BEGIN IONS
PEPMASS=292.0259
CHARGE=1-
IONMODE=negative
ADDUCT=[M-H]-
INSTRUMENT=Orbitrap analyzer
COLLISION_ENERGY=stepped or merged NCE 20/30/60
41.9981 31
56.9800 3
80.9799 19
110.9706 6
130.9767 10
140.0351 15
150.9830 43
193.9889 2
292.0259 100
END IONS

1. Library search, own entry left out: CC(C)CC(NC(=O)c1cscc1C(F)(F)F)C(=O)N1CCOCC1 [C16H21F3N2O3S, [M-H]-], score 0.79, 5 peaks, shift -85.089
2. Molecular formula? C11H10F3NO3S
3. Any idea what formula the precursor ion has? C11H9F3NO3S-
4. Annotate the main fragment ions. 150.9830 C5H2F3S-, 130.9767 C5HF2S-, 110.9706 C5FS-, 80.9799 C4HS-, 41.9981 CNO-
5. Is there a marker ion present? 41.9981 = cyanate
6. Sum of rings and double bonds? 6
7. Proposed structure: O=C(NCC1(C(=O)O)CC1)c1cscc1C(F)(F)F
